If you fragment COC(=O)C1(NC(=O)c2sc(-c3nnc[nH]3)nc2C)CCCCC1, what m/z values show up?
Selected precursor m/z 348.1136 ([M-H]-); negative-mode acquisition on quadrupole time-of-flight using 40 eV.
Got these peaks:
SHORT (<5%)	137.0186 179.0397
MEDIUM (5-30%)	70.9966 164.0166 190.0193 [C7H4N5S-] 192.0115 272.0971 [C13H14N5S-]
TALL (>30%)	93.0209 165.0243 [C6H5N4S-] 208.0301 [C7H6N5OS-] 288.0928 [C13H14N5OS-] 348.1141 [C15H18N5O3S-]
Ion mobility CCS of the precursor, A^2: 190.8
